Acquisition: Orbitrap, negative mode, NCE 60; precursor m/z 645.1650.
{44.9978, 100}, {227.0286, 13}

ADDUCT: [M+HCOO]-
NEUTRAL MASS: 600.1671
FORMULA: C26H25F9N2O4
FRAGMENTS: 44.9978 CHO2-
CLASS: Hydroquinolines
SMILES: CCOC(=O)N1c2ccc(C(F)(F)F)cc2C(N(Cc2cc(C(F)(F)F)cc(C(F)(F)F)c2)C(=O)OC)CC1CC
NAME: Torcetrapib
